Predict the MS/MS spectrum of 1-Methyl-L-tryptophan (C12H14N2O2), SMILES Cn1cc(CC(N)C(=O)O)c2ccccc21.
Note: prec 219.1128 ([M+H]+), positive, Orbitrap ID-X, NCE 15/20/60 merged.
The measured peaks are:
LOW ABUNDANCE (0-5%): 131.073 [C9H9N+],184.076 [C12H10NO+]. LESS ABUNDANT (5-30%): 91.054,115.054 [C9H7+],117.057 [C8H7N+],132.081 [C9H10N+],143.073 [C10H9N+],144.081 [C10H10N+],156.081 [C11H10N+],157.089 [C11H11N+],158.097 [C11H12N+],160.076 [C10H10NO+]. ABUNDANT (30-100%): 202.087 [C12H12NO2+].
